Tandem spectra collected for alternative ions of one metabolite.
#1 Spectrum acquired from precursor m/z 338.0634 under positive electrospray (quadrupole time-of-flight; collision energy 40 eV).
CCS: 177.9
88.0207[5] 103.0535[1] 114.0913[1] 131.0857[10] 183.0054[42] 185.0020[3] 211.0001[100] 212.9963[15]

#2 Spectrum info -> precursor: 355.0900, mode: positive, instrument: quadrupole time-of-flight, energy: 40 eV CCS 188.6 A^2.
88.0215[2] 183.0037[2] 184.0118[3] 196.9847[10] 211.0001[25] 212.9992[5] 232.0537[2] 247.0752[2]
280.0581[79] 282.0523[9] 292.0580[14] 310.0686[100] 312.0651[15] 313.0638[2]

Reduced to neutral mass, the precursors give 354.0827 from 338.0634 as [M+H-NH3]+, 354.0827 from 355.0900 as [M+H]+.
- Which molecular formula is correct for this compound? C14H18N4O3S2
- Peak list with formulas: from the [M+H-NH3]+ precursor, 211.0001 C8H7N2OS2+, 183.0054 C7H7N2S2+
- Structural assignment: CN(C)c1nc2sc(C(=O)NC3(C(N)=O)CCOCC3)cc2s1
- Structure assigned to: N-(4-carbamoyloxan-4-yl)-2-(dimethylamino)thieno[2,3-d][1,3]thiazole-5-carboxamide
